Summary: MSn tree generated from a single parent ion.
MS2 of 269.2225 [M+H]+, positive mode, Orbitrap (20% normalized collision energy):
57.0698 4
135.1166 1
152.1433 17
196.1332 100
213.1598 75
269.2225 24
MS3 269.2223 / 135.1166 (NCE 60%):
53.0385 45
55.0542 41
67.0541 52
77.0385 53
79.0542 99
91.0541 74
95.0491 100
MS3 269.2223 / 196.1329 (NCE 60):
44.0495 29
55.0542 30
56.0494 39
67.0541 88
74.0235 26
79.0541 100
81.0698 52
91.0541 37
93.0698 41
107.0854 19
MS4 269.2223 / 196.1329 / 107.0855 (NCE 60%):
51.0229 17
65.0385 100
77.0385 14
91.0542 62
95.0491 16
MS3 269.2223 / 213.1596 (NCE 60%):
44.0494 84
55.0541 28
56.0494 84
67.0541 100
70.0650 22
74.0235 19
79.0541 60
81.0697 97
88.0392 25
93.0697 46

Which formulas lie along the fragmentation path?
C15H29N2O2+, minus C5H14N2O2 gives C10H15+
C15H29N2O2+, minus C4H11N gives C11H18NO2+, minus C3H7NO2 gives C8H11+
C15H29N2O2+, minus C4H8 gives C11H21N2O2+
Which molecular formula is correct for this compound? C15H28N2O2
Top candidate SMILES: CC(C)(C)OC(=O)N1CCC2(CCC(N)CC2)CC1
